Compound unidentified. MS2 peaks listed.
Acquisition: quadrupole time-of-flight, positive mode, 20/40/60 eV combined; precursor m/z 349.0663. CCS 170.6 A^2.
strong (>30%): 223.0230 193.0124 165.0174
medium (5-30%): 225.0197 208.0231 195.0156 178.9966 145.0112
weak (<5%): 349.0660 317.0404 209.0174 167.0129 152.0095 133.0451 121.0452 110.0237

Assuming [M+H]+, what neutral mass results? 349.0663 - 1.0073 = 348.0590 Da.
Elemental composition C16H13FN2O4S (+2.9 ppm, RDBE 11), picked from 131 formulas within 10 ppm.
MS2 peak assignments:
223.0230 C11H8FO2S+, loss of C5H6N2O2
208.0231 C10H7FNOS+, loss of C6H7NO3
195.0156 C9H6FNOS+, loss of C7H8NO3
193.0124 C10H6FOS+, loss of C6H8N2O3
178.9966 C9H4FOS+, loss of C7H10N2O3
165.0174 C9H6FS+, loss of C7H8N2O4
152.0095 C8H5FS+, loss of C8H9N2O4
Portions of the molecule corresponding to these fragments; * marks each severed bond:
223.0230 *Cc1c(C(=O)OC)sc2cccc(F)c12
193.0124 *Cc1c(C(*)=O)sc2cccc(F)c12
178.9966 *C(=O)c1sc2cccc(F)c2c1*
165.0174 *Cc1c(*)sc2cccc(F)c12
All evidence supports C16H13FN2O4S with the connectivity COC(=O)c1sc2cccc(F)c2c1CNC(=O)Cc1ccon1.
